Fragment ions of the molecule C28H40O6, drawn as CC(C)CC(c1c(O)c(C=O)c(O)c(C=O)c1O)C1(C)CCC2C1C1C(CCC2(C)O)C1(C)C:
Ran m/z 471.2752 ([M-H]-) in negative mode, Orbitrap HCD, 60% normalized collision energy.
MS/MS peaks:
165.0190 40
193.0137 44
205.0137 113
207.0292 999
